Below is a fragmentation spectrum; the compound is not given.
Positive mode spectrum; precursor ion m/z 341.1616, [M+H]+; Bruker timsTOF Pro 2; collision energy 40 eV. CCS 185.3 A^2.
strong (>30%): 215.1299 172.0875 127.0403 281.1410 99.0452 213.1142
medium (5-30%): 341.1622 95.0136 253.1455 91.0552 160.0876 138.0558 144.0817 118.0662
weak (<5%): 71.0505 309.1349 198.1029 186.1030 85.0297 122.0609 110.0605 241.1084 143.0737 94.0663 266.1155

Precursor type [M+H]+; M(neutral) = 341.1616 - 1.0073 = 340.1543 Da.
A 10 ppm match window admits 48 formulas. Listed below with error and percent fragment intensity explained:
C18H20N4O3 +2.3 ppm, 100%
C16H25N2O4P -2.6 ppm, 99%
C12H21N8O2P +5.3 ppm, 100%
Tied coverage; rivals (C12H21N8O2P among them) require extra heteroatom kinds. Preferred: C18H20N4O3, +2.3 ppm, RDBE 11.
Fragment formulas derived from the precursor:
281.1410 C16H17N4O+, loss of C2H4O2
215.1299 C12H15N4+, loss of C6H6O3
172.0875 C10H10N3+, loss of C8H11NO3
127.0403 C6H7O3+, loss of C12H14N4
99.0452 C5H7O2+, loss of C13H14N4O
Annotated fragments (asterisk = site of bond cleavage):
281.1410 *C1CC1C(=O)N1CCn2c(Cc3ccccc3)nnc2C1
215.1299 *N1CCn2c(Cc3ccccc3)nnc2C1
127.0403 *C(=O)C1CC1C(=O)OC
99.0452 *C1CC1C(=O)OC
What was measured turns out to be C1C(C(=O)OC)C1C(=O)N1CCn2c(Cc3ccccc3)nnc2C1, i.e. C18H20N4O3.
